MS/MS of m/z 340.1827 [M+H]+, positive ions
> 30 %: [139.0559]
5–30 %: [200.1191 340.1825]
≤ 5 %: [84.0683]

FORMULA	C20H22FN3O
SMILES	COc1ccc(CN2CCN(Cc3ccccc3C#N)CC2)cc1F
INSTRUMENT	Bruker timsTOF Pro 2
COLLISION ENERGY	20 eV
CCS	180.4
